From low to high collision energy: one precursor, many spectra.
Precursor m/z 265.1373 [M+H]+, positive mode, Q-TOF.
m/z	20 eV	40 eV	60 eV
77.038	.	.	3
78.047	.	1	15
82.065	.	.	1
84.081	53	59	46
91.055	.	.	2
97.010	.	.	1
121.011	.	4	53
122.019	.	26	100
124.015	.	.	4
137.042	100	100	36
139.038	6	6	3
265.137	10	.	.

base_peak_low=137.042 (C8H9S+); base_peak_high=122.019 (C7H6S+)
{"fragments": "137.042 C8H9S+; 122.019 C7H6S+; 121.011 C7H5S+; 84.081 C5H10N+; 78.047 C6H6+", "formula": "C14H20N2OS", "smiles": "CSc1ccc(CNC(=O)C2CCCCN2)cc1"}
